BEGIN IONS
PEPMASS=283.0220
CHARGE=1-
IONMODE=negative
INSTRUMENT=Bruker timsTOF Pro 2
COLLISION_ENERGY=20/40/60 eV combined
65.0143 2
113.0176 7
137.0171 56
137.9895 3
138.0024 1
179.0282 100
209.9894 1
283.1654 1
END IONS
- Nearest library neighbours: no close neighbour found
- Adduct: [M-H]-
- Which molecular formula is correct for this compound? C11H12N2O3S2
- Assign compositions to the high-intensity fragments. 179.0282 C8H7N2OS-, 137.0171 C6H5N2S-
- Structural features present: carboxylic acid, thioether, thiazole, pyrimidine
- Assigned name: 2-[({3-methyl-5-oxo-5H-[1,3]thiazolo[3,2-a]pyrimidin-7-yl}methyl)sulfanyl]propanoic acid
- Proposed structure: Cc1csc2nc(CSC(C)C(=O)O)cc(=O)n12
